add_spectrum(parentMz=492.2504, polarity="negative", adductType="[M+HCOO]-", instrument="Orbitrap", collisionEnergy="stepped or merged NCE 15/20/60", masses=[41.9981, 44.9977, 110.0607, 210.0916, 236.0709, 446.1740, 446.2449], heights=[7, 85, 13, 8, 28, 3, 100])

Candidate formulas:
C27H33N3O3 (0.0 ppm), C16H38FN5O6S (-1.1 ppm), C17H39F2N5O2S2 (+2.0 ppm); 44 CHNOPSFCl formulas within 5 ppm
What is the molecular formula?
C27H33N3O3
Fragment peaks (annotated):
446.2449 C27H32N3O3-, 236.0709 C15H10NO2-, 210.0916 C14H12NO-, 110.0607 C6H8NO-, 41.9981 CNO-
How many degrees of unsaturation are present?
13
What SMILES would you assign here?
CC1CCN(C(=O)C2CCN(C(=O)Nc3cccc(-c4ccc5c(c4)CCO5)c3)CC2)CC1
